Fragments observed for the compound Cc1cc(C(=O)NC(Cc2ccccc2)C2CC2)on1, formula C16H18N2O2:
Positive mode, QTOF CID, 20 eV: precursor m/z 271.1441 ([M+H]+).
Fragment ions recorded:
abundant [above 30% of base peak] | 145.1022
less abundant [5-30%] | 91.0551, 117.0709, 127.0511, 229.0975, 271.1449
low abundance [below 5%] | 82.0290, 110.0246, 139.0512, 186.0923
Ion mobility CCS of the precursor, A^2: 163.2
